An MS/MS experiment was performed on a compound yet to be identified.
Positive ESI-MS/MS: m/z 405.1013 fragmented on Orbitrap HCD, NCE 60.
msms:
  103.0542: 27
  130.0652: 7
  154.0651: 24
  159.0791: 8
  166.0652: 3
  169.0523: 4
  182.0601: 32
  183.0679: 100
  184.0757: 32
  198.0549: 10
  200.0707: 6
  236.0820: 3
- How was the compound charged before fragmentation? [M+H]+
- Top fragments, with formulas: 184.0757 C12H10NO+, 183.0679 C12H9NO+, 182.0601 C12H8NO+, 169.0523 C11H7NO+, 159.0791 C9H9N3+, 154.0651 C11H8N+
- What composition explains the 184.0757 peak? C12H10NO+
- what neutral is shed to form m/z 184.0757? C9H7N3O2S
- Which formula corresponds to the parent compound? C21H16N4O3S
- Double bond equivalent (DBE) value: 16
- Which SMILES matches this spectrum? N(c1cc(-c2ccccc2)[nH]n1)S(=O)(=O)c1ccc2c3c(cccc13)C(=O)N2C
